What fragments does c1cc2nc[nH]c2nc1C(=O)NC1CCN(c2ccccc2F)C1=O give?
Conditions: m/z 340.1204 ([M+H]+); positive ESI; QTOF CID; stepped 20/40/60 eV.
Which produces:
118.0404 [100](C6H4N3+) 340.1211 [57](C17H15FN5O2+) 178.0668 [38](C10H9FNO+) 124.0563 [32](C7H7FN+) 189.0777 [31] 322.1104 [25](C17H13FN5O+) 146.0363 [23] 145.0514 [15](C7H5N4+)
122.0406 [13](C7H5FN+) 150.0717 [10](C9H9FN+) 77.0392 [5] 136.0514 [4]
CCS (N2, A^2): 180.6
